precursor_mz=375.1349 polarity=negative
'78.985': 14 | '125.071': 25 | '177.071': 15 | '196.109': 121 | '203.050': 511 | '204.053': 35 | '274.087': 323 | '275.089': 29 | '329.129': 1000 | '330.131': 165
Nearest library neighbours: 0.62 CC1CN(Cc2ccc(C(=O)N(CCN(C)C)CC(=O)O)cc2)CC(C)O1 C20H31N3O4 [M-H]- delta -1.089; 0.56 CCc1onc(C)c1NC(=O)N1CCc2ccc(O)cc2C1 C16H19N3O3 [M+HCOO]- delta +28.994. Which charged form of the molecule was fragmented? [M+HCOO]-. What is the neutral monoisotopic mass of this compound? 330.1362. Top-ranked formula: C13H22N4O4S. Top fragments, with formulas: 329.129 C13H21N4O4S-; 274.087 C10H16N3O4S-; 203.050 C7H11N2O3S-; 196.109 C9H14N3O2-. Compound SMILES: CCc1noc(C)c1NC(=O)NC1CCCN(S(C)(=O)=O)C1. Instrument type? Bruker timsTOF Pro 2. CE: 20 eV. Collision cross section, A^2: 196.5.
